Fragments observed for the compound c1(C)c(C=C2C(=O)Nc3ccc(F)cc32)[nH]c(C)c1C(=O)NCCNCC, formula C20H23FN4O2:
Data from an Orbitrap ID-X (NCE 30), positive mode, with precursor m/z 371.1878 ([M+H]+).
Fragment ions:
72.0805; 7 | 89.1070; 11 | 283.0882; 100 | 326.1302; 13
